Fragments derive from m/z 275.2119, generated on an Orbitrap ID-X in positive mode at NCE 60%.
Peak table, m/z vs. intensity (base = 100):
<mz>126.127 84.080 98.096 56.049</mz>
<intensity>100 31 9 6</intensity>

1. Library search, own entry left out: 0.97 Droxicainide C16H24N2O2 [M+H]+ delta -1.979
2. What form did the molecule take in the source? [M+H]+
3. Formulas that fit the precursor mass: C17H26N2O (+0.4 ppm), C14H27FN2O2 (-3.8 ppm)
4. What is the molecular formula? C17H26N2O
5. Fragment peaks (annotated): 126.127 C8H16N+, 98.096 C6H12N+, 84.080 C5H10N+, 56.049 C3H6N+
6. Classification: Organic acids and derivatives > Carboxylic acids and derivatives > Amino acids, peptides, and analogues
7. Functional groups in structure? amide; tertiary amine; benzene ring; piperidine
8. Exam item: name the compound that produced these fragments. Ropivacaine
9. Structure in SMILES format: Cc1cccc(C)c1NC(=O)C1CCCCN1CCC
